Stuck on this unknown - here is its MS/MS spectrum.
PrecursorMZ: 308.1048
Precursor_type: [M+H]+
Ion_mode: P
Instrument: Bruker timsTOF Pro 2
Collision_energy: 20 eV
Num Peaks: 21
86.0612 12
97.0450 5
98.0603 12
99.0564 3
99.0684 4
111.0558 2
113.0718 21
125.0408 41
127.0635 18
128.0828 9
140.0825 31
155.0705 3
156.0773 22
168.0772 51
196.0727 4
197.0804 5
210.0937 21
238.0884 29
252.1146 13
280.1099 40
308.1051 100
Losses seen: CO (carbon monoxide) to 280.1099. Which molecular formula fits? C14H14FN3O4. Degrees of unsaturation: 9. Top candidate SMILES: O=C(COc1ccc(F)cc1)N1CCOC(c2ncon2)C1.
